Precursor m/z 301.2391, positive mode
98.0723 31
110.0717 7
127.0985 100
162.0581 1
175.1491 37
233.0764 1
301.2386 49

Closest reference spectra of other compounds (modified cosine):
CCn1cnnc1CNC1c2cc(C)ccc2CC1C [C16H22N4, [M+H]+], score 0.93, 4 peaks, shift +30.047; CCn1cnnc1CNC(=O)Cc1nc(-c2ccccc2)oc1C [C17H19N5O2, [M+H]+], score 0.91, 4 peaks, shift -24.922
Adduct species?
[M+H]+
Uncharged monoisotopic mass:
300.2314
Candidate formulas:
C18H28N4 (+1.4 ppm), C15H29FN4O (-2.4 ppm), C8H26F2N10 (+2.8 ppm), C17H33ClN2 (-4.7 ppm), C15H32N4S (-9.8 ppm); 6 CHNOPSFCl formulas within 10 ppm
Formula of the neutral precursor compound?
C18H28N4
Key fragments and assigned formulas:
175.1491 C13H19+, 127.0985 C5H11N4+, 110.0717 C5H8N3+, 98.0723 C4H8N3+
Degrees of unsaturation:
7
What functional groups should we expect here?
secondary amine; benzene ring
Any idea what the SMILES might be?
Cc1nnc(CNC(C)(C)c2ccc(C(C)(C)C)cc2)n1C
Instrument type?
Bruker timsTOF Pro 2
Energy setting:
20 eV
CCS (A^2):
172.7
